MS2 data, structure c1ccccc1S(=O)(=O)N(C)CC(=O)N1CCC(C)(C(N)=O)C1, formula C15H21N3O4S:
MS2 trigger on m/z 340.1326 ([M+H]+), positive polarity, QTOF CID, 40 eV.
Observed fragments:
- INTENSE (above 30% of base peak): 77.039 141.001 184.043
- FAINT (below 5%): 84.081 111.092 112.076 121.028 129.102 139.087 141.103 142.996 186.040 205.087
